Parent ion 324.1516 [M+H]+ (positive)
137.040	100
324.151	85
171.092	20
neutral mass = 323.1434
candidate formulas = C17H23FNO2P (-2.2 ppm), C19H18FN3O (+2.9 ppm), C11H17N9O3 (-3.4 ppm), C19H21N3S (-4.0 ppm), C18H26ClNS (-9.7 ppm); 36 CHNOPSFCl formulas within 10 ppm
formula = C19H18FN3O
groups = amide, benzene ring, pyrazole, aryl fluoride
smiles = Cc1ccc(C(=O)NCCc2cnn(-c3ccccc3)c2)c(F)c1
instrument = Bruker timsTOF Pro 2
collision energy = 20 eV
ccs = 176.9
